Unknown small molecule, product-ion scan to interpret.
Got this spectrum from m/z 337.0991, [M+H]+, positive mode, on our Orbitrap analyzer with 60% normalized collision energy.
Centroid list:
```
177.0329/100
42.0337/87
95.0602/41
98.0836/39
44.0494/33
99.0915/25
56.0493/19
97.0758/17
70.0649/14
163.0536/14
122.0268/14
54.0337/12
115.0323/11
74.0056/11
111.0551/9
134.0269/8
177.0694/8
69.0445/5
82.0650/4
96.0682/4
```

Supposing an [M+H]+ ion, M works out to 337.0991 - 1.0073 = 336.0918 Da.
Considering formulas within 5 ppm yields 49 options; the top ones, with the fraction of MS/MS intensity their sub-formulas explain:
C12H13FN8OS +0.3 ppm, 100%
C13H21ClN2O4S +2.3 ppm, 100%
C11H20N4O4S2 -2.3 ppm, 100%
Equal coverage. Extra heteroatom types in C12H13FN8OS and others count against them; C11H20N4O4S2 stands (-2.3 ppm, RDBE 4).
Fragments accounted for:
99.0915 C5H11N2+, loss of C6H10N2O4S2
98.0836 C5H10N2+, loss of C6H11N2O4S2
95.0602 C5H7N2+, loss of C6H14N2O4S2
44.0494 C2H6N+, loss of C9H15N3O4S2
42.0337 C2H4N+, loss of C9H17N3O4S2
Everything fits C1CN(S(C)(=O)=O)CCCN1S(=O)(=O)c1cn(C)c(C)n1, a C11H20N4O4S2 molecule.
